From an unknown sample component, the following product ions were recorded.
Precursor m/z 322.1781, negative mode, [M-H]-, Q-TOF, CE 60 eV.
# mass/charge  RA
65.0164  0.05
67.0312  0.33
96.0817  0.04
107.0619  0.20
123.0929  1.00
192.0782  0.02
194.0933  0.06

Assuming [M-H]-, what neutral mass results? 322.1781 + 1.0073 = 323.1854 Da.
Only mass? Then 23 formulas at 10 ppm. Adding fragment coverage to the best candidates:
C14H30NO5P -2.4 ppm, 100%
C16H25N3O4 +2.7 ppm, 100%
C14H27F2N3OS +3.4 ppm, 100%
C14H22FN7O -5.0 ppm, 100%
C15H28F2NO2P +8.7 ppm, 100%
Fragment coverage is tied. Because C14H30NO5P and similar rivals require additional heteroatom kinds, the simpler C16H25N3O4 is chosen (+2.7 ppm; RDBE 6).
Fragments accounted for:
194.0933 C9H12N3O2-, loss of C7H12O2
123.0929 C7H11N2-, loss of C9H13NO4
107.0619 C6H7N2-, loss of C10H17NO4
67.0312 C3H3N2-, loss of C13H21NO4
65.0164 C3HN2-, loss of C13H23NO4
Fragment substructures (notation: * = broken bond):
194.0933 *N(C(=O)c1cnn(*)c1)C1CCOCC1
123.0929 *c1cnn(C(C)(C)C)c1
67.0312 *c1cnn(*)c1
65.0164 *c1cnn(*)c1
Conclusion: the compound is CC(C)(C)n1cc(C(=O)N(CCC(=O)O)C2CCOCC2)cn1, formula C16H25N3O4.
